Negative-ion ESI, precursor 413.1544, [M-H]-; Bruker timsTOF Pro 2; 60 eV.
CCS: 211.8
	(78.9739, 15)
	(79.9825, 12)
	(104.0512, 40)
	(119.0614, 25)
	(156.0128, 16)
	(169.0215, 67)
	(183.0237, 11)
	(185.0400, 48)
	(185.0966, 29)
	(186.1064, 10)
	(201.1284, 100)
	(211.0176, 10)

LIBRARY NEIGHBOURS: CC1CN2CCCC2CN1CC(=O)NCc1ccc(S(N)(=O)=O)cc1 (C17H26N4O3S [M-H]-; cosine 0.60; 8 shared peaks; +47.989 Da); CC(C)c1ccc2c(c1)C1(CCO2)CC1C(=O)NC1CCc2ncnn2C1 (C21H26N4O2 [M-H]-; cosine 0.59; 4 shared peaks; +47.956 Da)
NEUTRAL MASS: 414.1613
CANDIDATE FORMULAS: C22H26N2O4S (+0.8 ppm), C21H29Cl2FN2O (-5.8 ppm), C18H32ClFO5S (-6.3 ppm); 157 CHNOPSFCl formulas within 10 ppm
FORMULA: C22H26N2O4S
PRECURSOR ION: C22H25N2O4S-
GROUPS: amide, sulfonamide, benzene ring
SMILES: CC(C)c1ccc2c(c1)C1(CCO2)CC1C(=O)NCc1ccc(S(N)(=O)=O)cc1
